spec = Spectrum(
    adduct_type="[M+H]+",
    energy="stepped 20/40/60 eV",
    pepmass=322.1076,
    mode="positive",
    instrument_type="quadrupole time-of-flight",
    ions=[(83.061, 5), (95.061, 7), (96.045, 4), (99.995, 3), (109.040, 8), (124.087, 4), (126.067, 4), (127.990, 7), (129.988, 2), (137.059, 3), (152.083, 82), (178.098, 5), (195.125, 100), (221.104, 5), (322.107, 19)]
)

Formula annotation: C14H16ClN5O2. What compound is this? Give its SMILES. [nH]1cc(Cl)cc1C(=O)N1CCN(c2nccc(OC)n2)CC1.
